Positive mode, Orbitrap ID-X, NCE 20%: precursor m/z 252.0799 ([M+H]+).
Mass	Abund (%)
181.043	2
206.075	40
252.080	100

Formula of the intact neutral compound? C11H13N3O2S
What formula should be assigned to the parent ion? C11H14N3O2S+
Annotate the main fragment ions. 206.075 C10H12N3S+
Losses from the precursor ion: CH2O2 (formic acid (or H2O + CO)) to 206.075
Functional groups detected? carboxylic acid, thiophene, pyrimidine
Any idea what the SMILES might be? c1(C)c(C)sc2ncnc(NC(C)C(=O)O)c12
Title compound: 2-(5,6-Dimethyl-thieno[2,3-d]pyrimidin-4-ylamino)-propionic acid
